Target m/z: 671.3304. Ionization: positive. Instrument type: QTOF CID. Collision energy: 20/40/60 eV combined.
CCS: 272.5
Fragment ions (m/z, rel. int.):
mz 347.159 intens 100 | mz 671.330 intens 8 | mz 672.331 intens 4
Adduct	[2M+Na]+
Neutral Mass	324.1699
Formula	C17H20N6O
Fragments	347.159 C17H20N6NaO+
